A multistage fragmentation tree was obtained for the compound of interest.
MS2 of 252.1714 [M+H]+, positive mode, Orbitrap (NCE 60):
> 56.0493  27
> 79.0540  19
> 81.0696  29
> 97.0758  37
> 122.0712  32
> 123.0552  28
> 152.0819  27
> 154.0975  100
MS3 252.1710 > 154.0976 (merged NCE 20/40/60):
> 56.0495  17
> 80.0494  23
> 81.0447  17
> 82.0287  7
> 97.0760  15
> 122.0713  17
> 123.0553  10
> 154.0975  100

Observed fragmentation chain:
C13H22N3O2+ -(C6H10O)-> C7H12N3O+
formula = C13H21N3O2
smiles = COc1nc(C)cc(N(C)CC2(O)CCCC2)n1
